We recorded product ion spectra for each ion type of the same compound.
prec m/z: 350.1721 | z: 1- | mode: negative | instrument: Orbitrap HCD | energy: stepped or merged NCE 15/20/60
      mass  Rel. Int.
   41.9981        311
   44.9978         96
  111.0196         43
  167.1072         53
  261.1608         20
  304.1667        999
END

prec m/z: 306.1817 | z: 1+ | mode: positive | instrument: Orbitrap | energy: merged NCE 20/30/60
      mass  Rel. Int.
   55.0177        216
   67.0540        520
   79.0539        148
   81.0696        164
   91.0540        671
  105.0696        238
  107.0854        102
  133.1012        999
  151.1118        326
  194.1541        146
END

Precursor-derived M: 305.1739 from 350.1721 as [M+HCOO]-, 305.1744 from 306.1817 as [M+H]+.
formula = C16H23N3O3
fragments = from the [M+HCOO]- precursor, 304.1667 C16H22N3O3-; 111.0196 C4H3N2O2-; 41.9981 CNO-
smiles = O=C(NCCn1ccc(=O)[nH]c1=O)C1CC1C1CCCCC1
